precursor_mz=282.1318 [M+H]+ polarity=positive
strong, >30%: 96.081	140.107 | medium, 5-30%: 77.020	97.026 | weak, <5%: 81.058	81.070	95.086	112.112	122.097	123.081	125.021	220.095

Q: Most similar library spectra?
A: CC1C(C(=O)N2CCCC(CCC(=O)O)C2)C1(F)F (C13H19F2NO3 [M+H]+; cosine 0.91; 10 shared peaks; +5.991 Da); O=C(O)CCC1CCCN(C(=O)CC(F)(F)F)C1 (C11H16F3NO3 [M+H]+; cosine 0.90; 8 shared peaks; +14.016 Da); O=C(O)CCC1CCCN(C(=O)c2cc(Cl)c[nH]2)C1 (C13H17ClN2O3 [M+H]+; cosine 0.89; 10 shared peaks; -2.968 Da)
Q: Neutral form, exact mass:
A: 281.1239
Q: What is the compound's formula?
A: C12H18F3NO3
Q: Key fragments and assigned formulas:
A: 140.107 C8H14NO+; 97.026 C3H4F3+; 96.081 C6H10N+
Q: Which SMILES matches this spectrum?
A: C(=O)(O)CCC1CCCN(C(=O)C(C)C(F)(F)F)C1
Q: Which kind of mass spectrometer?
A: Bruker timsTOF Pro 2
Q: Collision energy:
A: 40 eV
Q: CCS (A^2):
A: 153.5
